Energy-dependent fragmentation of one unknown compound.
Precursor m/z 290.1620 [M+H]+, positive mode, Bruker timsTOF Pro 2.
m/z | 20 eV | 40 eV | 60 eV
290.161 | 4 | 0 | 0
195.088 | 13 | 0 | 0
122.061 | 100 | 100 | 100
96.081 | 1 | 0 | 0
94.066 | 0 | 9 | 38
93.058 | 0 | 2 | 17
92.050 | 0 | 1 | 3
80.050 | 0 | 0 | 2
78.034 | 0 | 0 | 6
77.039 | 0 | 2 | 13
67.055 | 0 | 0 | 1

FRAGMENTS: 195.088 C8H11N4O2+, 122.061 C7H8NO+, 94.066 C6H8N+, 93.058 C6H7N+, 77.039 C6H5+
FORMULA: C14H19N5O2
NAME: 4-[(3S,4S)-1-(1,3-dimethyl-1H-pyrrole-2-carbonyl)-4-methoxypyrrolidin-3-yl]-1H-1,2,3-triazole
SMILES: C1(OC)CN(C(=O)c2c(C)ccn2C)CC1c1c[nH]nn1
